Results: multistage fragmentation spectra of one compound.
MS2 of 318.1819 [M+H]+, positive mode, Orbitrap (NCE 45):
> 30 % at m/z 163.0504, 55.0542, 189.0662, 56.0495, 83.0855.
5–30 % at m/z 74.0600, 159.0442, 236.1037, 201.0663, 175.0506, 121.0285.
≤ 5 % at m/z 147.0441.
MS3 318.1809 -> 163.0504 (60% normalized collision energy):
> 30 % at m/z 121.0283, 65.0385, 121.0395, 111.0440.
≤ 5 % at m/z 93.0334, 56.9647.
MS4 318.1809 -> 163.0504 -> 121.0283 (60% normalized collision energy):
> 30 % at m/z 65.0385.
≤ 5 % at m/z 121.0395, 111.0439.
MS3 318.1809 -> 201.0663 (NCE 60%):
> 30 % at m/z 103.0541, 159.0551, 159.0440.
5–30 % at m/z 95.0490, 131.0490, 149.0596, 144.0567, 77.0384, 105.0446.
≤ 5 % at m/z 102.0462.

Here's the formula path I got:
C17H24N3O3+ -(C9H17NO)-> C8H7N2O2+ -(CH2N2)-> C7H5O2+
C17H24N3O3+ -(C6H15NO)-> C11H9N2O2+
Question: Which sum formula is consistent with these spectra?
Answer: C17H23N3O3
Question: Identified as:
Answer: 1-(cyclohexylamino)-3-[4-(1,3,4-oxadiazol-2-yl)phenoxy]propan-2-ol
Question: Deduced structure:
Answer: OC(CNC1CCCCC1)COc1ccc(-c2nnco2)cc1
